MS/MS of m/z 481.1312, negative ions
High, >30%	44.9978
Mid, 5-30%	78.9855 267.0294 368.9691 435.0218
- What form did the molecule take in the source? [M+HCOO]-
- Formula: C20H25ClN4O3S
- What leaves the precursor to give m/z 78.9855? C20H23ClN4O3
- Superclass/class: Piperazines
- Identify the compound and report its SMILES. c1c(N2CCN(C(=O)CCS(C)(=O)=O)CC2)ncc(Cl)c1-c1ncc(C)cc1C
- MS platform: Orbitrap ID-X
- Which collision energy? 20% (normalized)
